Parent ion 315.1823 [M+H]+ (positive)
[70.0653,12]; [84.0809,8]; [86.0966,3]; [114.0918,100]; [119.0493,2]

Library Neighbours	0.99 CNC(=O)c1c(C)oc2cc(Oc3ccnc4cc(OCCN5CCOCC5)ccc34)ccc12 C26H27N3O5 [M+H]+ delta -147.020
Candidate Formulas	C17H22N4O2 (+2.4 ppm), C9H27ClN8S (-5.6 ppm), C16H26O6 (+6.6 ppm), C10H27FN6S2 (+8.8 ppm); 28 CHNOPSFCl formulas within 10 ppm
Formula	C17H22N4O2
Smiles	Cc1ccccc1C(=O)Nc1cnn(CCN2CCOCC2)c1
Instrument	Bruker timsTOF Pro 2
Collision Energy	40 eV
Ccs	184.1
